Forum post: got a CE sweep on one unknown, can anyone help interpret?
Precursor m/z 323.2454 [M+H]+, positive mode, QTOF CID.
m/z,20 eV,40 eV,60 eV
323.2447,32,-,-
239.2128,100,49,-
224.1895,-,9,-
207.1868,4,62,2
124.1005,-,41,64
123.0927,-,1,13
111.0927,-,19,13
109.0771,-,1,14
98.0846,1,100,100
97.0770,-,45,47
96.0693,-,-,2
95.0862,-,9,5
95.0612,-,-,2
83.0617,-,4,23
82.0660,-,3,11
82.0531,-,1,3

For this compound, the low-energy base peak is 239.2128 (C14H27N2O+) and the high-energy base peak is 98.0846 (C5H10N2+).
1. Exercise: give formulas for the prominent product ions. 239.2128 C14H27N2O+, 207.1868 C13H23N2+, 124.1005 C7H12N2+, 123.0927 C7H11N2+, 111.0927 C6H11N2+, 109.0771 C6H9N2+, 98.0846 C5H10N2+, 97.0770 C5H9N2+
2. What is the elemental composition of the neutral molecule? C17H30N4O2
3. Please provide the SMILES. n1c(C)noc1C1CN(CC(OC)C2CCCCC2)CCN1C
